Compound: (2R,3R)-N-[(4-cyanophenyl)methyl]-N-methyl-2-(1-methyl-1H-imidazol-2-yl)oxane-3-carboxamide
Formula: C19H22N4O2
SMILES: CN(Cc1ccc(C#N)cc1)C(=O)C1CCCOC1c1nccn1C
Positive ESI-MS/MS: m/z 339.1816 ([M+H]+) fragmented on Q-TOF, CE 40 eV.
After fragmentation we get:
95.061   4% <C5H7N2+> / 109.040   11% <C5H5N2O+> / 111.045   18% <C6H7O2+> / 116.050   30% <C8H6N+> / 121.076   8% <C7H9N2+> / 135.092   4% <C8H11N2+> / 137.071   4% <C7H9N2O+> / 147.092   16% <C9H11N2+> / 149.071   5% <C8H9N2O+> / 149.108   7% <C9H13N2+> / 163.087   4% <C9H11N2O+> / 165.066   14% <C8H9N2O2+> / 165.103   6% <C9H13N2O+> / 175.087   12% <C10H11N2O+> / 193.097   100% <C10H13N2O2+>
CCS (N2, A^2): 178.7
